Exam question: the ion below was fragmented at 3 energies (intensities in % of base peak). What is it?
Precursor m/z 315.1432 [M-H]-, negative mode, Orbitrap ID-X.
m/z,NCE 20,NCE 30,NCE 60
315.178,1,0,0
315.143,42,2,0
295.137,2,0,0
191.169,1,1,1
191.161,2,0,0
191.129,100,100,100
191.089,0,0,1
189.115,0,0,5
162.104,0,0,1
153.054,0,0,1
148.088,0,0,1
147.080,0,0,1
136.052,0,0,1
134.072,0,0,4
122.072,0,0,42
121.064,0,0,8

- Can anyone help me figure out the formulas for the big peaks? 191.129 C10H15N4-; 122.072 C6H8N3-
- Molecular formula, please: C14H19F3N4O
- Inferred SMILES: C(CC(F)(F)F)C(=O)N1CCCC(c2n[nH]c(C3CC3)n2)C1
